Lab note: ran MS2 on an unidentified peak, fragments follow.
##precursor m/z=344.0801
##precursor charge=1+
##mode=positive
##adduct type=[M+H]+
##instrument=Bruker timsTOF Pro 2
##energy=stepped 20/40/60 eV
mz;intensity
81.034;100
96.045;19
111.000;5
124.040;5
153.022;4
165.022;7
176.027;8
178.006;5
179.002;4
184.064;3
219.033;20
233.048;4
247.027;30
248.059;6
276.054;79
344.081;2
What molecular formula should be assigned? C17H14ClN3O3. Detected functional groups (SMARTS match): lactam; benzene ring; furan; aryl chloride. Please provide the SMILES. C1(c2nc(-c3cccc(Cl)c3)no2)CC(=O)N(Cc2ccco2)C1. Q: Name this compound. 4-[3-(3-chlorophenyl)-1,2,4-oxadiazol-5-yl]-1-[(furan-2-yl)methyl]pyrrolidin-2-one.
